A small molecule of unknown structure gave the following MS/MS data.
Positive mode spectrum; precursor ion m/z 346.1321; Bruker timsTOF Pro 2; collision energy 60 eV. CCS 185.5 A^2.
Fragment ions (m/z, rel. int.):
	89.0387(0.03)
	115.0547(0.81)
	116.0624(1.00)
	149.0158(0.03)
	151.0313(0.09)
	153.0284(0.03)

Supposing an [M+H]+ ion, M works out to 346.1321 - 1.0073 = 345.1248 Da.
Accurate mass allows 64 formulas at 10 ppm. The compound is C18H20ClN3O2 (+1.2 ppm, 10 rings plus double bonds).
Assign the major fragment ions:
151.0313 C9H8Cl+, loss of C9H13N3O2
116.0624 C9H8+, loss of C9H13ClN3O2
115.0547 C9H7+, loss of C9H14ClN3O2
These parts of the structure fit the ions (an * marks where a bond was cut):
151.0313 *CCC(*)c1ccc(Cl)cc1
Result: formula C18H20ClN3O2, SMILES Clc1ccc(C2CCN2C(=O)CCCc2nc(C3CC3)no2)cc1
Isomeric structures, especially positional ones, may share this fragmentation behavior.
